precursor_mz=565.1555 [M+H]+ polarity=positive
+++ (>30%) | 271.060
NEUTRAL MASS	564.1479
FORMULA	C26H28O14
NAME	apiin
SMILES	O=c1cc(-c2ccc(O)cc2)oc2cc(OC3OC(CO)C(O)C(O)C3OC3OCC(O)(CO)C3O)cc(O)c12
REPORTED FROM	Petroselinum crispum, Linum salsoloides, Limonium axillare, Lens culinaris and others
INSTRUMENT	Orbitrap ID-X
COLLISION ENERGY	NCE 30%
